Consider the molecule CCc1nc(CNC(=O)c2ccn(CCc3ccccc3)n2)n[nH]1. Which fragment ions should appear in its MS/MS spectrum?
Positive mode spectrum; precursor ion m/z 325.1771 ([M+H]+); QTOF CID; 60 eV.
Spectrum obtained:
Strong (above 30% of base peak):
105.0709 [C8H9+]
Medium (5-30%):
77.0390 [C6H5+] 79.0548 [C6H7+] 103.0551 [C8H7+]
Weak (below 5%):
95.0247 [C4H3N2O+]
